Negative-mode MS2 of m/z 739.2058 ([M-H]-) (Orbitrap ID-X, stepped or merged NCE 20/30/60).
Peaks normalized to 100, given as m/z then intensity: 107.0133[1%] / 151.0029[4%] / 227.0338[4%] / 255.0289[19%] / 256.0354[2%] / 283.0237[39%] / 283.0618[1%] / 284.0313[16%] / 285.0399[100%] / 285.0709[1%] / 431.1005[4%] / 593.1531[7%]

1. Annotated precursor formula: C33H39O19-
2. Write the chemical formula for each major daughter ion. 285.0399 C15H9O6-, 283.0237 C15H7O6-, 255.0289 C14H7O5-
3. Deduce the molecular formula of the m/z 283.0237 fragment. C15H7O6-
4. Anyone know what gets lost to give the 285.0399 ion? C18H30O13
5. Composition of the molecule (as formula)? C33H40O19
6. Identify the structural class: Flavonoids
7. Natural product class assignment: Shikimates and Phenylpropanoids / Flavonoids / Flavonols
8. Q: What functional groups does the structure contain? phenol, alcohol, glycoside, benzene ring
9. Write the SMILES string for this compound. c1(O)ccc(-c2oc3cc(OC4OC(C)C(O)C(O)C4OC4OC(CO)C(O)C(O)C4O)cc(O)c3c(=O)c2OC2OC(C)C(O)C(O)C2O)cc1
10. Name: Grosvenorine
11. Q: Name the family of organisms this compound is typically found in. Crassulaceae
